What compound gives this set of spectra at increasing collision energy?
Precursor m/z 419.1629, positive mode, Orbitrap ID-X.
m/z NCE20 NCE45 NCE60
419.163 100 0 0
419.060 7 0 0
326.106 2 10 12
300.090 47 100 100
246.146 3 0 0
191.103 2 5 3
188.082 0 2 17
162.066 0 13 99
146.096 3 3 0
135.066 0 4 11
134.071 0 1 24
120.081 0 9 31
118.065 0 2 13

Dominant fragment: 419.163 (C24H24ClN4O+) at low energy, 300.090 (C16H15ClN3O+) at high energy.
- Ion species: [M+H]+
- Major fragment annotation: 326.106 C18H17ClN3O+; 300.090 C16H15ClN3O+; 188.082 C10H10N3O+; 162.066 C8H8N3O+; 134.071 C7H8N3+; 120.081 C8H10N+; 118.065 C8H8N+
- Composition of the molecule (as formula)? C24H23ClN4O
- Suggested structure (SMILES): O=C1CC(c2cccc(Cl)c2)Cc2nc(N3CCN(c4ccccc4)CC3)ncc21
